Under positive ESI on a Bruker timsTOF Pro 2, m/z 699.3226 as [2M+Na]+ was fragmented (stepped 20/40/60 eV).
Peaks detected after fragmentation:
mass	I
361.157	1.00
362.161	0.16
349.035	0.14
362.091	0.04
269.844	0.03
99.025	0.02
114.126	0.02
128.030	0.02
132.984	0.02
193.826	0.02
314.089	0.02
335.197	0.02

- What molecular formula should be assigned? C17H26N2O3S
- State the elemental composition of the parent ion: C34H52N4NaO6S2+
- Which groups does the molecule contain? methoxy, sulfonamide, benzene ring, pyrrolidine
- Elucidated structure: COc1ccc(CN(C(C)C2CC2)S(=O)(=O)N2CCCC2)cc1
